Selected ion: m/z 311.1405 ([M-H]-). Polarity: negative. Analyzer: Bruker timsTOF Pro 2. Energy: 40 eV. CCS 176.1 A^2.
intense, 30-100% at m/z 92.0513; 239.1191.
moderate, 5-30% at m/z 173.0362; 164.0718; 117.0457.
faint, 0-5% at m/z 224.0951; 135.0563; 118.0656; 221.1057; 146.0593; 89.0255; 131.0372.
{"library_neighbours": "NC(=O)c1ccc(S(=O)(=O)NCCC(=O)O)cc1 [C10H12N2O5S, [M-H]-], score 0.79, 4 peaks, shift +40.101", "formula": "C18H20N2O3", "precursor_ion": "C18H19N2O3-", "fragments": "239.1191 C15H15N2O-; 224.0951 C14H12N2O-; 173.0362 C9H5N2O2-; 164.0718 C9H10NO2-; 135.0563 C7H7N2O-; 117.0457 C7H5N2-; 92.0513 C6H6N-", "smiles": "COCC(=O)Nc1ccccc1C(=O)NC(C)c1ccccc1"}
